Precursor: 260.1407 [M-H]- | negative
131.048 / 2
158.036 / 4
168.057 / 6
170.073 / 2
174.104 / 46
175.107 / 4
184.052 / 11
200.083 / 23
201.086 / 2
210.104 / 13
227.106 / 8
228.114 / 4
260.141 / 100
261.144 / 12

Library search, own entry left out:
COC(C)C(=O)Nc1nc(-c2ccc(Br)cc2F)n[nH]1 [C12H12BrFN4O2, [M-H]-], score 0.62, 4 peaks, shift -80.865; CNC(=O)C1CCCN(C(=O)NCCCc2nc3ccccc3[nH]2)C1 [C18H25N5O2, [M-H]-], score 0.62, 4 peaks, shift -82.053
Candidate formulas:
C14H19N3O2 (+1.0 ppm), C7H19N9S (-1.7 ppm), C9H20ClN7 (+4.2 ppm), C12H24NO3P (-5.4 ppm), C9H19F4N3O (+5.9 ppm); 8 CHNOPSFCl formulas within 10 ppm
Which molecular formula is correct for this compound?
C14H19N3O2
Annotate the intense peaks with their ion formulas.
210.104 C13H12N3-; 200.083 C11H10N3O-; 174.104 C10H12N3-
Unsaturation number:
7
Which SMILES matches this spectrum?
C(=O)(Nc1cc(C#N)ccc1NCCC)C(C)OC
Record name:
N-[5-cyano-2-(propylamino)phenyl]-2-methoxypropanamide
MS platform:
Bruker timsTOF Pro 2
CE:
20 eV
CCS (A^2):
165.4
